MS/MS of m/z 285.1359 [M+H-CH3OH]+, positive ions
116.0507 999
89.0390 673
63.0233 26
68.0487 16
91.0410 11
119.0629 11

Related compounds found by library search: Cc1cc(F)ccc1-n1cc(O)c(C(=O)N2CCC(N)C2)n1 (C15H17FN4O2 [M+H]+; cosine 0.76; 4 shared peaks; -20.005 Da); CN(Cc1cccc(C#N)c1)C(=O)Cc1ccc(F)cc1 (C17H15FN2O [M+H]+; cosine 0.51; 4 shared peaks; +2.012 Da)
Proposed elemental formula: C16H20N4O3
What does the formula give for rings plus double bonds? 9
Annotation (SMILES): COc1cc(C)ccc1C(=O)NCC1CCOC1c1ncn[nH]1
Which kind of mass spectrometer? Bruker timsTOF Pro 2
Collision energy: 60 eV
Collision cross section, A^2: 170.4
